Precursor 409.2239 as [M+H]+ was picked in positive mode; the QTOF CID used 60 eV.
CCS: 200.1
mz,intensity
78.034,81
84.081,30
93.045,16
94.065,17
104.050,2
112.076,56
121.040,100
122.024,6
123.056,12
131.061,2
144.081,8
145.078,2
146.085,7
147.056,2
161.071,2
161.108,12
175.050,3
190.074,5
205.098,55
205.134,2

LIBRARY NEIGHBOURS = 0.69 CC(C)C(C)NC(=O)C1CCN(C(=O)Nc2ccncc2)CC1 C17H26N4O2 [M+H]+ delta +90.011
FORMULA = C23H28N4O3
DIAGNOSTIC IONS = 84.081 = tetrahydropyridinium (piperidine type)
SMILES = CC(C)(C)C(=O)Nc1ccncc1C(=O)N1CCC(C(=O)Nc2ccccc2)CC1
